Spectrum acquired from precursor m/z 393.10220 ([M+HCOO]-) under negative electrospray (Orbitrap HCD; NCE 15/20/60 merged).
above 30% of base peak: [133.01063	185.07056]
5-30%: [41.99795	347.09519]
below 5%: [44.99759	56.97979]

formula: C19H16N4OS
name: EiM08-12314
smiles: O=C(NCCc1c[nH]c2ccccc12)c1snnc1-c1ccccc1
